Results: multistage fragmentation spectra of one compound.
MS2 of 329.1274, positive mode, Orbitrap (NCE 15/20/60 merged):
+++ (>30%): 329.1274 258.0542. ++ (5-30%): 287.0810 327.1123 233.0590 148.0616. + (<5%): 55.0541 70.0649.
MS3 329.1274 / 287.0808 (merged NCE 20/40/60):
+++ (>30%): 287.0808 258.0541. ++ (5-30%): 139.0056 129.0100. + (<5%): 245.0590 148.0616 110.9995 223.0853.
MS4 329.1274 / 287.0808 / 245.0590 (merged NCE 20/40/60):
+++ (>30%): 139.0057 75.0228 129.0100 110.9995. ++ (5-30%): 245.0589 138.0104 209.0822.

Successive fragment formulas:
C16H18ClN6+, minus C3H6 gives C13H12ClN6+, minus CH2N2 gives C12H10ClN4+
How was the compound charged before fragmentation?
[M+H]+
Neutral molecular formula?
C16H17ClN6
What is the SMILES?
Cn1ncc2c(Nc3cccc(Cl)c3)nc(N3CCCC3)nc21
